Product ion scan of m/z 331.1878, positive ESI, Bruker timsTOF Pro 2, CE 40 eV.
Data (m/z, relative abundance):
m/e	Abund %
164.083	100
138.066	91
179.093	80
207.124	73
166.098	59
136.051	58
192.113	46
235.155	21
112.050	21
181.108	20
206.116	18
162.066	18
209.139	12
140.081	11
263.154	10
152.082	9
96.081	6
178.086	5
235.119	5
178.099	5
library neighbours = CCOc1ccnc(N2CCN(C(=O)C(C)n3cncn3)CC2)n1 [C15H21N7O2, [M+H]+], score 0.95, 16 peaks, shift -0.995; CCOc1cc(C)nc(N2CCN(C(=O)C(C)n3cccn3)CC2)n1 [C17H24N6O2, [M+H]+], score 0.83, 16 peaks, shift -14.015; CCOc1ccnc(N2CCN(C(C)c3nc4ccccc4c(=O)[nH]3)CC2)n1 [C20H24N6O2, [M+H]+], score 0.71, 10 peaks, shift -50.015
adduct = [M+H]+
formula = C16H22N6O2
precursor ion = C16H23N6O2+
smiles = CCOc1ccnc(N2CCN(C(=O)C(C)n3ccnc3)CC2)n1
